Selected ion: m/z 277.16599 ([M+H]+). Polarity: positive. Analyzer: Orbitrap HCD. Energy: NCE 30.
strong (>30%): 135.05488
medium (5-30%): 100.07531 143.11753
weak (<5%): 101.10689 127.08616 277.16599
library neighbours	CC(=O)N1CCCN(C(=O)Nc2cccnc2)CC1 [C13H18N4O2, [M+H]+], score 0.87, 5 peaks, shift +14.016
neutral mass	276.1586
formula	C14H20N4O2
fragments	143.11753 C7H15N2O+; 135.05488 C7H7N2O+; 100.07531 C5H10NO+
rdbe	7
smiles	CC(=O)N1CCCN(C(=O)Nc2ccncc2C)CC1
